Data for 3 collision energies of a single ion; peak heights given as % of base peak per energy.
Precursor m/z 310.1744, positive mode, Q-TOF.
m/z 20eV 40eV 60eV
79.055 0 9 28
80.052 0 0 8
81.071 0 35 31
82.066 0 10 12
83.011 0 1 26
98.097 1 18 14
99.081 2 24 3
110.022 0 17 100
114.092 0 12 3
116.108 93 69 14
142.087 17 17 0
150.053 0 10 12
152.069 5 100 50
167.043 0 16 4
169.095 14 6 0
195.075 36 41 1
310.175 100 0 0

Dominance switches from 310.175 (C13H23F3N3O2+) to 110.022 (C3H3F3N+) across the collision energy range.
Adduct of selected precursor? [M+H]+
Dominant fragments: 195.075 C7H10F3N2O+, 169.095 C6H12F3N2+, 167.043 C5H6F3N2O+, 152.069 C6H9F3N+, 150.053 C6H7F3N+, 142.087 C7H12NO2+, 116.108 C6H14NO+, 114.092 C6H12NO+
What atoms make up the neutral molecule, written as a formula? C13H22F3N3O2
Structure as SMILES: CC1CCN(C(=O)NC2CCN(CC(F)(F)F)C2)C1CO
Which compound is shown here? 2-(hydroxymethyl)-3-methyl-N-[1-(2,2,2-trifluoroethyl)pyrrolidin-3-yl]pyrrolidine-1-carboxamide
